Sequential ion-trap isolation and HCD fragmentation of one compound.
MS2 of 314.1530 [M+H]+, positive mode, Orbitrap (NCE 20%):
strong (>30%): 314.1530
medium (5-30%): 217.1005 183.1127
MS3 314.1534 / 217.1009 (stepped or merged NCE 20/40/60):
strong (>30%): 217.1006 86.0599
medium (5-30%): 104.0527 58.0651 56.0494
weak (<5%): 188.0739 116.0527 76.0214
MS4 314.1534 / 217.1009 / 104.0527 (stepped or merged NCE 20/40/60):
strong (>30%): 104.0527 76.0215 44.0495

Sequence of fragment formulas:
C14H24N3O3S+, minus C5H7NO gives C9H17N2O2S+, minus C5H7NO2 gives C4H10NS+
formula: C14H23N3O3S
smiles: O=C1NCCCC1N1CCOC(C(=O)N2CCSCC2)C1
